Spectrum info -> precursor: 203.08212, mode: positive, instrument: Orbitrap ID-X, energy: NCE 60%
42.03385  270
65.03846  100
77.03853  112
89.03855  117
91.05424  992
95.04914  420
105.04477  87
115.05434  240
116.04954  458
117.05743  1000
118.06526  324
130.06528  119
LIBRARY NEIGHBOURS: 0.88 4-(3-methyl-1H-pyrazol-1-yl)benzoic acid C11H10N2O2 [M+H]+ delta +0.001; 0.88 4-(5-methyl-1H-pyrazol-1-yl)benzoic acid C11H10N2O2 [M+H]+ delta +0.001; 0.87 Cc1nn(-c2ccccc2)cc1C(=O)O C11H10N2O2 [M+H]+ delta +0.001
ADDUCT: [M+H]+
NEUTRAL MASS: 202.0742
FORMULA: C11H10N2O2
SMILES: c1ccccc1-c1c(C(=O)O)cnn1C
